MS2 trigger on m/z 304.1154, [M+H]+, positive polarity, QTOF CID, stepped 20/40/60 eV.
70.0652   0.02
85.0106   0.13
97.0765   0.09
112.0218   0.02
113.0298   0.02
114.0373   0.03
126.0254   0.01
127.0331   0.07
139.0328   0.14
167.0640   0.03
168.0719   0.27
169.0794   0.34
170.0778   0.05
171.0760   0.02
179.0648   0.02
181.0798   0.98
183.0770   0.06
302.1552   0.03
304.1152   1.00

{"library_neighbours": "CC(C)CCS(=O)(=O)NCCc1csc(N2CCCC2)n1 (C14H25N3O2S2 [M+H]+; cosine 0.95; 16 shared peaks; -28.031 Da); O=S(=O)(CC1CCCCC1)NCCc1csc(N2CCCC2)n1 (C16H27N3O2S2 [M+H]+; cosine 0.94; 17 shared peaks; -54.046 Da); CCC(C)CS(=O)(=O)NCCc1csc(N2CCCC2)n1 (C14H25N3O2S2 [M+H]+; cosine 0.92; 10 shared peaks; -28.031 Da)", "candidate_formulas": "C12H21N3O2S2 (+2.0 ppm), C14H19F2NO2S (-7.7 ppm), C12H15F6NO (+7.7 ppm); 41 CHNOPSFCl formulas within 10 ppm", "formula": "C12H21N3O2S2", "fragments": "181.0798 C9H13N2S+; 169.0794 C8H13N2S+; 168.0719 C8H12N2S+; 139.0328 C6H7N2S+; 127.0331 C5H7N2S+", "rdbe": "4", "smiles": "CCCS(=O)(=O)NCCc1csc(N2CCCC2)n1"}
